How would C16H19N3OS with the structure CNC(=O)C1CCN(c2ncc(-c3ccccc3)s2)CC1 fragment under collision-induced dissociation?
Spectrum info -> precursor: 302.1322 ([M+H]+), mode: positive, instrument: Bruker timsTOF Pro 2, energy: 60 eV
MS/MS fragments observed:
91.055 76
103.055 19
116.050 20
130.066 20
134.019 22
135.027 73
189.049 100
215.064 19
Ion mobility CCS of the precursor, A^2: 173.0
